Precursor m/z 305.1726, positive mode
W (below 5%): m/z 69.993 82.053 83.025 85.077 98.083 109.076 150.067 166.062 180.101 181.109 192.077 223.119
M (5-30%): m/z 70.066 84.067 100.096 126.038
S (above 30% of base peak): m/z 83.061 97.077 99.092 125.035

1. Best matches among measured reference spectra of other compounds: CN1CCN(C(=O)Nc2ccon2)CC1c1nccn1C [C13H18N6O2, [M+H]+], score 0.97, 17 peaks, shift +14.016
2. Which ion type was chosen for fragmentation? [M+H]+
3. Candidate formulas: C14H20N6O2 (+1.8 ppm), C16H29ClOS (+8.4 ppm), C14H22F6 (+9.1 ppm); 23 CHNOPSFCl formulas within 10 ppm
4. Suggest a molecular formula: C14H20N6O2
5. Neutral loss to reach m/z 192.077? C5H11N3
6. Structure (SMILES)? C1C(c2nccn2C)N(C)CCN1C(=O)Nc1cc(C)on1
7. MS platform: Bruker timsTOF Pro 2
8. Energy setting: 40 eV
9. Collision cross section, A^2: 167.1
